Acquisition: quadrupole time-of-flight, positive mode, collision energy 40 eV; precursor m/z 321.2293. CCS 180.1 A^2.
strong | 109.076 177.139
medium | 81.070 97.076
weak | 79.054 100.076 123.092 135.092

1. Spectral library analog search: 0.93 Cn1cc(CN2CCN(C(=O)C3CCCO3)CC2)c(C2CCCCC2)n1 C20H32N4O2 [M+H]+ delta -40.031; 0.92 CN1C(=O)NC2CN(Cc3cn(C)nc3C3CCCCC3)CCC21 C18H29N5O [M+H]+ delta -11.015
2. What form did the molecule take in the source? [M+H]+
3. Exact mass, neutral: 320.2212
4. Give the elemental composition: C17H28N4O2
5. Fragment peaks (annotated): 177.139 C11H17N2+, 135.092 C8H11N2+, 123.092 C7H11N2+, 109.076 C6H9N2+, 97.076 C5H9N2+, 81.070 C6H9+
6. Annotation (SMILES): COC1CC(C(N)=O)N(Cc2cn(C)nc2C2CCCCC2)C1
